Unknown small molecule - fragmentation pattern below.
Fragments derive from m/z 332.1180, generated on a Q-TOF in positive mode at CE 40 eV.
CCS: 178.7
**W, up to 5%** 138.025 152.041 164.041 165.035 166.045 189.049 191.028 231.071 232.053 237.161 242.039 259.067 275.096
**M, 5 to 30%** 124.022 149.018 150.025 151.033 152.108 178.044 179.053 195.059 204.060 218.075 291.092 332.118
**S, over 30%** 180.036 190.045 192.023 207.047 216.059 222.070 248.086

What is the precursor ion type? [M+H]+. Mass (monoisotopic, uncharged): 331.1103. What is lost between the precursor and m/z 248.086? C3H4N2O. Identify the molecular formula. C15H17N5O2S. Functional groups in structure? methoxy; pyrrolidine; thiophene; pyrimidine. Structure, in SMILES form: n1cnc2sc(C)cc2c1N1CC(OC)CC1c1nnc(C)o1.
